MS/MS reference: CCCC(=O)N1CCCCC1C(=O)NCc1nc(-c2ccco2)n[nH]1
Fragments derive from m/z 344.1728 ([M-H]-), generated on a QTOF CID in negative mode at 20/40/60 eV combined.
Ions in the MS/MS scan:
**Big peaks [30-100%]** 127.088,163.063,274.131,344.173
**Mid-size peaks [5-30%]** 134.037
**Small peaks [0-5%]** 135.067,147.043,164.046,197.129
Ion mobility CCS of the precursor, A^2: 186.4
